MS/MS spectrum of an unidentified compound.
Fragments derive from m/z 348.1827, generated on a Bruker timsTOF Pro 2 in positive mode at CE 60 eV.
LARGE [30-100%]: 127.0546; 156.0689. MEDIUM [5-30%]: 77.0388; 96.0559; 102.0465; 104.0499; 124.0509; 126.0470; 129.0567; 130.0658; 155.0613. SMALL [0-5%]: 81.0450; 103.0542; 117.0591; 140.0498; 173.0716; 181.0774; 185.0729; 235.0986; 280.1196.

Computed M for [M+H]+: 348.1827 - 1.0073 = 347.1754
With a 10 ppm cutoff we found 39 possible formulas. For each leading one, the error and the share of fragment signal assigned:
C17H22FN5O2 -0.9 ppm, 98%
C20H21N5O +2.3 ppm, 99%
C18H26N3O2P -2.4 ppm, 100%
Tie-break: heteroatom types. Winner C20H21N5O (+2.3 ppm, RDBE 13); runner-up C18H26N3O2P needs more element kinds.
Identify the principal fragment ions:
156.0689 C10H8N2+, loss of C10H14N3O
155.0613 C10H7N2+, loss of C10H15N3O
130.0658 C9H8N+, loss of C11H14N4O
104.0499 C7H6N+, loss of C13H16N4O
77.0388 C6H5+, loss of C14H17N5O; phenyl
It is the C20H21N5O compound drawn as Cc1c(NC(=O)c2cnnc(-c3ccccc3)c2)cnn1C1CCCC1.
